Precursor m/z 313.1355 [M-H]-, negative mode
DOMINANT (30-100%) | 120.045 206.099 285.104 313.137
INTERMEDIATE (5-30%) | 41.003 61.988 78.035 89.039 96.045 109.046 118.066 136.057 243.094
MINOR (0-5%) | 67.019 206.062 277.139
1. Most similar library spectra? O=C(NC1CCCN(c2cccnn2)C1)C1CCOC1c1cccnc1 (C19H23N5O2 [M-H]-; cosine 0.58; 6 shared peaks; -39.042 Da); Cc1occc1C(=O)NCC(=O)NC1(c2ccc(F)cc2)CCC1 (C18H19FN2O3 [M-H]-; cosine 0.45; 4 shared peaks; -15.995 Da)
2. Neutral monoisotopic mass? 314.1431
3. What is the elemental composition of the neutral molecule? C18H19FN2O2
4. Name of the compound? rac-(2R,3R)-N-[(3-fluoro-4-methylphenyl)methyl]-2-(pyridin-4-yl)oxolane-3-carboxamide
5. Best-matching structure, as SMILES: Cc1ccc(CNC(=O)C2CCOC2c2ccncc2)cc1F
6. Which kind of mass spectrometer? Orbitrap ID-X, MSn scans merged into one pseudo-MS2
7. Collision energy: NCE 20/30/40/60 merged
